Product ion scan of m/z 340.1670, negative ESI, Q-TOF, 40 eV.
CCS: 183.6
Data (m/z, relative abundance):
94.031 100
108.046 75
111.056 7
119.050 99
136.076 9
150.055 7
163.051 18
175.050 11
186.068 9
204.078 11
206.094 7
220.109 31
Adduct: [M-H]-
Formula: C19H23N3O3
Precursor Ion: C19H22N3O3-
Fragments: 220.109 C11H14N3O2-; 175.050 C9H7N2O2-; 163.051 C8H7N2O2-; 119.050 C8H7O-; 94.031 C5H4NO-
Smiles: COc1ccccc1C(C)N1CCN(C(=O)c2cccc(=O)[nH]2)CC1
